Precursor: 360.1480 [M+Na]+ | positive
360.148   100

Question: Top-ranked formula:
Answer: C20H20FN3O
Question: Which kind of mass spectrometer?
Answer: Orbitrap ID-X
Question: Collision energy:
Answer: NCE 20/45/60 merged
